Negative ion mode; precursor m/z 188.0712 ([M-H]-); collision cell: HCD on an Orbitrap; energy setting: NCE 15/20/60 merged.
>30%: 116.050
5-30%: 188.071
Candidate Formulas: C6H12ClN5 (+1.9 ppm), C11H11NO2 (-2.7 ppm), C6H11F4NO (+4.2 ppm)
Formula: C11H11NO2
Fragments: 116.050 C8H6N-
Name: 3-(1H-indol-1-yl)propanoic acid
Smiles: O=C(O)CCn1ccc2ccccc21
